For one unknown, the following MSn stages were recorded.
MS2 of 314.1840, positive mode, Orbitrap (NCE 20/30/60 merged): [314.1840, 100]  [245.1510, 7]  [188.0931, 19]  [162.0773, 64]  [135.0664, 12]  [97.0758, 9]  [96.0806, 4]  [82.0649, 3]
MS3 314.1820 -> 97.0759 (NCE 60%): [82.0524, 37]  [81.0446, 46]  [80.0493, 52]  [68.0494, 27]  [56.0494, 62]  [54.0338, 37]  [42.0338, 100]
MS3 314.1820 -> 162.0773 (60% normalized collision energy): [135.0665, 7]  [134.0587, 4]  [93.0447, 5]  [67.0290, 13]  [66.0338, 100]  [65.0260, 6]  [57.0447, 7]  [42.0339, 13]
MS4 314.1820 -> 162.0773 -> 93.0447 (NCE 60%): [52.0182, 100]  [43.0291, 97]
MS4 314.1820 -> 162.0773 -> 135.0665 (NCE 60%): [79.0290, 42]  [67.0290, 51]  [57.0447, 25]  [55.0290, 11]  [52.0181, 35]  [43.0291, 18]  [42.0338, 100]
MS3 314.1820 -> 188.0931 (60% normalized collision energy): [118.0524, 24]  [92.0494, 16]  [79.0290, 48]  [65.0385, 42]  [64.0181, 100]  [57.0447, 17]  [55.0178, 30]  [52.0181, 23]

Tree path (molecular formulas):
C14H20N9+ -(C9H11N7)-> C5H9N2+
C14H20N9+ -(C7H12N4)-> C7H8N5+ -(CHN)-> C6H7N4+
C14H20N9+ -(C5H10N4)-> C9H10N5+
1. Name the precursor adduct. [M+H]+
2. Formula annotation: C14H19N9
3. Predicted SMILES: CN(CCn1ccnn1)C1CN(c2ccc3nnc(C)n3n2)C1
